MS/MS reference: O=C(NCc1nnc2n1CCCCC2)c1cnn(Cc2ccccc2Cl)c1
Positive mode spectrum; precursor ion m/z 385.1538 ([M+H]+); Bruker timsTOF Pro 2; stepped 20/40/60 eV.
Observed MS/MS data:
- dominant (above 30% of base peak): 125.016 [C7H6Cl+]	219.033 [C11H8ClN2O+]	385.154 [C19H22ClN6O+]
- intermediate (5-30%): 150.103 [C8H12N3+]
- minor (below 5%): 89.039 [C7H5+]	96.056 [C4H6N3+]	138.103 [C7H12N3+]
CCS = 200.9
